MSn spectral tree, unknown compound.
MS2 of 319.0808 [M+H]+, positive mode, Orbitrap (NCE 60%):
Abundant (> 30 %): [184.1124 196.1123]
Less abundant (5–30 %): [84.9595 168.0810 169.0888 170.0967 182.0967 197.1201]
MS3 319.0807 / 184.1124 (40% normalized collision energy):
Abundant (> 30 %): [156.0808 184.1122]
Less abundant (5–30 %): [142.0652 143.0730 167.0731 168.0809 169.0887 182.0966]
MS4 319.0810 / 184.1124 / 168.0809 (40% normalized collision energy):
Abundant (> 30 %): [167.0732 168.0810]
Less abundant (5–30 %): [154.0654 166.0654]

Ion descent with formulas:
C16H20BrN2+, minus C3H6BrN gives C13H14N+, minus CH4 gives C12H10N+
formula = C16H19BrN2
smiles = c1cc(Br)cc2c3c4n(c12)CCN(CC)C4CCC3
name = Antidepressant agent 1
